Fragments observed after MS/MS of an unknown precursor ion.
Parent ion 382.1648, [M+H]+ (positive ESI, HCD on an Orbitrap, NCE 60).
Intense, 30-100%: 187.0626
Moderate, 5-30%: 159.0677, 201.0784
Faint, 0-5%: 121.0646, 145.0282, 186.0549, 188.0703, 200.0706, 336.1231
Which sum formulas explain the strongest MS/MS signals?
201.0784 C12H11NO2+, 200.0706 C12H10NO2+, 188.0703 C11H10NO2+, 187.0626 C11H9NO2+, 159.0677 C10H9NO+
Proposed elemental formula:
C22H23NO5
rdbe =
12
What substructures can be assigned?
ketone, methoxy, benzene ring, pyridine
Output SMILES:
CCOCCn1ccc2c(OCC(=O)c3ccc(OC)cc3)cccc2c1=O
